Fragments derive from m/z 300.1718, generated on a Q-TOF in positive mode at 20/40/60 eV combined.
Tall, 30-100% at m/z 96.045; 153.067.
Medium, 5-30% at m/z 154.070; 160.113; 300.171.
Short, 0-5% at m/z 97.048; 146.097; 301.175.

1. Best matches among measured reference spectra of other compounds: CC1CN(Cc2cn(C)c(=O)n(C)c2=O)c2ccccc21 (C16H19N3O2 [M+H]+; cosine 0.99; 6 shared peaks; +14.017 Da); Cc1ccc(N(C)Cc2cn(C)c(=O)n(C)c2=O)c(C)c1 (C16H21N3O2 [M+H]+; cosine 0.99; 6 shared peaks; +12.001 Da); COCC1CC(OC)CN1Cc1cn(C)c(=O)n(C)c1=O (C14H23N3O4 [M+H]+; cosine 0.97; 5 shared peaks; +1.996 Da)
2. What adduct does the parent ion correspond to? [M+H]+
3. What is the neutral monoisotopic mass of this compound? 299.1634
4. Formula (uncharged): C17H21N3O2
5. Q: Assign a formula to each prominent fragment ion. 160.113 C11H14N+; 153.067 C7H9N2O2+
6. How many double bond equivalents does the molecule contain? 9
7. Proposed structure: CC1CCN(Cc2cn(C)c(=O)n(C)c2=O)c2ccccc21
